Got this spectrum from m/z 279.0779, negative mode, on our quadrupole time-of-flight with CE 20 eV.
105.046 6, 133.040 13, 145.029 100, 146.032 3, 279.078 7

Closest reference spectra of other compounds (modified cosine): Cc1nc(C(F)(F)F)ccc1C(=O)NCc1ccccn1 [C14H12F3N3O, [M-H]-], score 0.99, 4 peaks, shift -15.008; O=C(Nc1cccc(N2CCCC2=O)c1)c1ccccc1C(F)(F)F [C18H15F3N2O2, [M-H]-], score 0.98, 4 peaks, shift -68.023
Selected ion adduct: [M-H]-
Formula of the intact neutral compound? C16H12N2O3
Interpreted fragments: 145.029 C9H5O2-, 133.040 C7H5N2O-, 105.046 C6H5N2-
Proposed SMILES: O=C(NCc1ccncc1)c1cc(=O)c2ccccc2o1
Name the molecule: 4-oxo-N-[(pyridin-4-yl)methyl]-4H-chromene-2-carboxamide
